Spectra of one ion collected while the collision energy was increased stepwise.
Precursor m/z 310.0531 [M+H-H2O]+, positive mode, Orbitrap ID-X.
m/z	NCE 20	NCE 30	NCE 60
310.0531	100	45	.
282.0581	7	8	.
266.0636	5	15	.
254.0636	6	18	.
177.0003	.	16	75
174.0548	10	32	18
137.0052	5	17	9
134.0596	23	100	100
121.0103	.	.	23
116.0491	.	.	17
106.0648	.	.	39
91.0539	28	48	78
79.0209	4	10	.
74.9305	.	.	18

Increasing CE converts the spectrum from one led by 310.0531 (C17H12NO3S+) to one led by 134.0596 (C8H8NO+).
FRAGMENTS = 266.0636 C16H12NOS+, 254.0636 C15H12NOS+, 177.0003 C9H5O2S+, 174.0548 C10H8NO2+, 137.0052 C7H5OS+, 134.0596 C8H8NO+, 121.0103 C7H5S+, 116.0491 C8H6N+
FORMULA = C17H13NO4S
SMILES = Cn1c(=O)c(Sc2ccccc2C(=O)O)c(O)c2ccccc21
NAME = 2-[(1,2-Dihydro-4-hydroxy-1-methyl-2-oxo-3-quinolinyl)thio]benzoic acid
